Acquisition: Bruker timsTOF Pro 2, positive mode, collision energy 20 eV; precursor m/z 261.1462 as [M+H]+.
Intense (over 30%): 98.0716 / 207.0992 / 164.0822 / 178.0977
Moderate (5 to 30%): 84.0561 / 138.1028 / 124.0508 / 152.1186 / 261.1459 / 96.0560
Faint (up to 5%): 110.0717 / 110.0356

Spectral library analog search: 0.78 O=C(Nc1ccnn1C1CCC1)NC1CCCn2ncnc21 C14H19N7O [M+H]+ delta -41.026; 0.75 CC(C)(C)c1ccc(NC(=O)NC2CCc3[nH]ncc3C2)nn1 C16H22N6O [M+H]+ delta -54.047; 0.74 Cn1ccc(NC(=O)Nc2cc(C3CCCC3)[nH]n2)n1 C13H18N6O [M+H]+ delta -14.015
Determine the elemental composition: C12H16N6O
Which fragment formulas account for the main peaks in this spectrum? 207.0992 C8H11N6O+; 164.0822 C8H10N3O+; 138.1028 C7H12N3+; 98.0716 C4H8N3+; 84.0561 C3H6N3+
Predicted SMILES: C(=O)(Nc1ccn(C)n1)Nc1ccnn1CC1CC1
